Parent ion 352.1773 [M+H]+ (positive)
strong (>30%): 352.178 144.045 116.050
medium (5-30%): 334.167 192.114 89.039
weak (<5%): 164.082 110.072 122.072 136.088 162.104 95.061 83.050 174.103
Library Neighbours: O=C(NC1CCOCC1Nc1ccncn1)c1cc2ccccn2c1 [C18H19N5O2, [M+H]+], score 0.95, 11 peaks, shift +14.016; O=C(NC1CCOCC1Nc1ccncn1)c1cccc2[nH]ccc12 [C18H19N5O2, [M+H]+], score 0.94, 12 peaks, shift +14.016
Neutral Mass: 351.1695
Candidate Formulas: C19H21N5O2 (+1.4 ppm), C19H29NOS2 (+2.8 ppm), C18H26ClN3O2 (-3.8 ppm), C14H27FN3O4P (-6.5 ppm), C11H22FN7O5 (+9.6 ppm); 40 CHNOPSFCl formulas within 10 ppm
Formula: C19H21N5O2
Precursor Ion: C19H22N5O2+
Fragments: 334.167 C19H20N5O+, 192.114 C10H14N3O+, 164.082 C8H10N3O+, 144.045 C9H6NO+, 122.072 C6H8N3+, 116.050 C8H6N+, 110.072 C5H8N3+
Neutral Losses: H2O (water) to 334.167
Rdbe: 12
Smiles: Cc1nccc(NC2COCCC2NC(=O)c2cc3ccccn3c2)n1
Instrument: Bruker timsTOF Pro 2
Collision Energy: 20/40/60 eV combined
Ccs: 192.2
